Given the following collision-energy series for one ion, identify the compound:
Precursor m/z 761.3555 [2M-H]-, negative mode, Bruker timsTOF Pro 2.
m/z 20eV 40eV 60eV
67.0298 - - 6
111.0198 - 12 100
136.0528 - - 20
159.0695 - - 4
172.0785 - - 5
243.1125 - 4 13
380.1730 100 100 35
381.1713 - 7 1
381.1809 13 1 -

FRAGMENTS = 380.1730 C20H22N5O3-, 136.0528 C6H6N3O-
FORMULA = C20H23N5O3
NAME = 3-[1-(3-methoxyphenyl)-3,5-dimethyl-1H-pyrazol-4-yl]-4-(1H-pyrazole-3-carbonyl)morpholine
SMILES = COc1cccc(-n2nc(C)c(C3COCCN3C(=O)c3cc[nH]n3)c2C)c1
